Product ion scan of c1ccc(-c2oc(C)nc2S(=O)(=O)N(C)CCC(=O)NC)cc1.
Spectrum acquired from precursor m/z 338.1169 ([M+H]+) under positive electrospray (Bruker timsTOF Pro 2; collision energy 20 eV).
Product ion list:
# >30%
137.0387, 179.0491, 253.0647 [C11H13N2O3S+], 265.0644 [C12H13N2O3S+], 338.1177 [C15H20N3O4S+]
# 5-30%
160.0764 [C10H10NO+], 222.0226 [C10H8NO3S+], 307.0752 [C14H15N2O4S+]
# <5%
86.0610 [C4H8NO+], 105.0343, 240.0332
